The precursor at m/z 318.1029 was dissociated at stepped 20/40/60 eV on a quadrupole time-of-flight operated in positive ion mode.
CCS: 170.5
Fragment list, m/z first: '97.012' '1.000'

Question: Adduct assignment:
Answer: [M+H]+
Question: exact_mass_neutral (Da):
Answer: 317.0946
Question: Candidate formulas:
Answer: C14H15N5O2S (+3.1 ppm), C8H15ClF3N7O (-7.1 ppm), C16H16ClN3O2 (+7.9 ppm); 57 CHNOPSFCl formulas within 10 ppm
Question: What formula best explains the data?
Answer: C14H15N5O2S
Question: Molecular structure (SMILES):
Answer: OC(COCc1cccs1)Cn1nnnc1-c1ccccn1
